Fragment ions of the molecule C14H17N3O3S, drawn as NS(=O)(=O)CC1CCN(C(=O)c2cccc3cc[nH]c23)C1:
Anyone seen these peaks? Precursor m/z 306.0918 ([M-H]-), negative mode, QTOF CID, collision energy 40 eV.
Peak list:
strong: 79.9820 [H2NO2S-] / 159.0564 [C9H7N2O-] / 141.0458 [C9H5N2-]
medium: 242.1305 / 116.0499 [C8H6N-] / 78.9743 [HNO2S-] / 225.1033 [C14H13N2O-] / 144.0450 / 207.0927 [C14H11N2-] / 64.9713 [HO2S-] / 213.1039 [C13H13N2O-] / 91.9810 [CH2NO2S-]
Collision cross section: 165.8
